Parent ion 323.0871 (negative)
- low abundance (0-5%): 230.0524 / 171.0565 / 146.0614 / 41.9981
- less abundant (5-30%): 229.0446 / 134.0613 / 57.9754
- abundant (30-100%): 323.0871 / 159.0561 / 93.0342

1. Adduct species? [M-H]-
2. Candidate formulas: C12H21ClF4OS (+1.9 ppm), C18H16N2O2S (+3.5 ppm), C10H12F4N6O2 (-4.4 ppm), C17H18ClFO3 (+4.7 ppm); 38 CHNOPSFCl formulas within 5 ppm
3. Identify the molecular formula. C18H16N2O2S
4. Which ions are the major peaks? 230.0524 C12H10N2OS-; 229.0446 C12H9N2OS-; 134.0613 C8H8NO-; 93.0342 C6H5O-
5. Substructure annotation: amide; benzene ring; thiazole
6. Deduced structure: Cc1ccc(C(=O)Nc2nc(COc3ccccc3)cs2)cc1
7. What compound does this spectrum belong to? 4-methyl-N-[4-(phenoxymethyl)-1,3-thiazol-2-yl]benzamide
8. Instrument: Orbitrap ID-X
9. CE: stepped or merged NCE 20/30/60
